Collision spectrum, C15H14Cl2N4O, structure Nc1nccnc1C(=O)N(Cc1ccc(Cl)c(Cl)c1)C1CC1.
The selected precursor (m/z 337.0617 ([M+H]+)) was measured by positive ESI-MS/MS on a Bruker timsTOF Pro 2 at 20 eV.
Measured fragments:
strong (>30%): 96.056 [C4H6N3+] 158.977 [C7H5Cl2+] 337.062 [C15H15Cl2N4O+]
medium (5-30%): 94.040 [C4H4N3+] 122.035 [C5H4N3O+] 124.051 [C5H6N3O+] 280.004 [C12H8Cl2N3O+]
weak (<5%): 136.088 [C7H10N3+] 160.075 191.093 [C9H11N4O+] 216.034 [C10H12Cl2N+] 254.025 [C11H10Cl2N3+] 309.031 [C13H11Cl2N4O+]
CCS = 179.0
